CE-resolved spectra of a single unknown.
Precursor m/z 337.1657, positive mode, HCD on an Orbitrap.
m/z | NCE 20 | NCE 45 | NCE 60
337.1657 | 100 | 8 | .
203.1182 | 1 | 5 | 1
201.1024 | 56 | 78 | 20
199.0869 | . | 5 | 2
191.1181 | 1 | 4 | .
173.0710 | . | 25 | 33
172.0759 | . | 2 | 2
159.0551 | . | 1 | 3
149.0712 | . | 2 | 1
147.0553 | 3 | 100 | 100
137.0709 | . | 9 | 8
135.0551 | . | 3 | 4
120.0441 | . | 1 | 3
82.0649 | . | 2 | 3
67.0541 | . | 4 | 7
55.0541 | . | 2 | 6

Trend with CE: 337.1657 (C19H21N4O2+) dominant early, 147.0553 (C8H7N2O+) dominant late.
Identify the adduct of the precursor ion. [M+H]+. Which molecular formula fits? C19H20N4O2. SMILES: c1ccc2oc(N3CCC(COc4ccc(C5CC5)nn4)C3)nc2c1.
